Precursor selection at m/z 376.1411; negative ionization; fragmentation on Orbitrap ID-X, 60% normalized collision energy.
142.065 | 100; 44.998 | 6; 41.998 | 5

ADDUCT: [M+HCOO]-
FORMULA: C19H17N5O
PRECURSOR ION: C20H18N5O3-
FRAGMENTS: 41.998 CNO-
DIAGNOSTIC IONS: 41.998 = cyanate
SMILES: O=C(NCCc1nnc2ccccn12)Nc1cccc2ccccc12
